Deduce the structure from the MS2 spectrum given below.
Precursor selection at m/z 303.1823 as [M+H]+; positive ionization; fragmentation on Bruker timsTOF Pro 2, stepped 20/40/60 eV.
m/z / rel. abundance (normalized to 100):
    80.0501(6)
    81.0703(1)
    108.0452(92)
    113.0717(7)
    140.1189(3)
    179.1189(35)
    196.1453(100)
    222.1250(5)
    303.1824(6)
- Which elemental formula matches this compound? C16H22N4O2
- Functional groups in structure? amide
- What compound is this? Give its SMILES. c1(C(=O)NC2CCC(Cc3nnc(CC)o3)C2)c[nH]cc1C
